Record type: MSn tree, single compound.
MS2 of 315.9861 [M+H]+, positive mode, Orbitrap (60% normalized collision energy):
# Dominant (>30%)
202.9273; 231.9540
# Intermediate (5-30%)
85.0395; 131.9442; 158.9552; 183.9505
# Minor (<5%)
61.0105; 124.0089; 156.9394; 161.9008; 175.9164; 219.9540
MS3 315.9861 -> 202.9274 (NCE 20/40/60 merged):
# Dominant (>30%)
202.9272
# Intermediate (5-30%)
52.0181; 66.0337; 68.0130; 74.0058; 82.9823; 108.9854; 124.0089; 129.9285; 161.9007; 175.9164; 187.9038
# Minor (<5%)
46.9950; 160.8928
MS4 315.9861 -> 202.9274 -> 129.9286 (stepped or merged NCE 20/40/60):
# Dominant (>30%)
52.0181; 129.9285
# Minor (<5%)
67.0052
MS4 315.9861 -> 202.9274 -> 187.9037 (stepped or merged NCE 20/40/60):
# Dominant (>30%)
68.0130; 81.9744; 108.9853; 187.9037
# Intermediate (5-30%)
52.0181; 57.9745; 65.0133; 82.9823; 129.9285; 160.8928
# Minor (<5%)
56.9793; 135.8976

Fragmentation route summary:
C9H11BrN5OS+ -(C4H7N3O)-> C5H4BrN2S+ -(CH3)-> C4HBrN2S+
Question: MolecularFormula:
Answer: C9H10BrN5OS
Question: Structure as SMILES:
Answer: CSc1ncc(Br)c(NCc2nnc(C)o2)n1
Question: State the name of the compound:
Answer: 5-bromo-N-[(5-methyl-1,3,4-oxadiazol-2-yl)methyl]-2-(methylsulfanyl)pyrimidin-4-amine
